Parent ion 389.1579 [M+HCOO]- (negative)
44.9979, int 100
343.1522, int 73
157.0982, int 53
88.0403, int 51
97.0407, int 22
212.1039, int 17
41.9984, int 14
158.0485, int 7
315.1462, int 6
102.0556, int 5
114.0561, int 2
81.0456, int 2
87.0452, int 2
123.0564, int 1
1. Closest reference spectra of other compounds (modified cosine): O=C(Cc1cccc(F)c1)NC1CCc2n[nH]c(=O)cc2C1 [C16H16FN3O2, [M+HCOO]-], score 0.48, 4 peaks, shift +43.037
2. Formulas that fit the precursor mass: C16H20N6O3 (0.0 ppm), C21H22F2O2 (+2.6 ppm), C13H21FN6O4 (-3.3 ppm); 30 CHNOPSFCl formulas within 5 ppm
3. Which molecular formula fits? C16H20N6O3
4. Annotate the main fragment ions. 343.1522 C16H19N6O3-; 157.0982 C7H13N2O2-; 102.0556 C4H8NO2-; 88.0403 C3H6NO2-; 41.9984 CNO-
5. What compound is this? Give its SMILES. O(C)CC(=O)N1CCN(C(=O)Cn2nnnc2-c2ccccc2)CC1
6. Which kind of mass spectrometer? Orbitrap ID-X, MSn scans merged into one pseudo-MS2
7. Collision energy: merged NCE 15/20/40/60
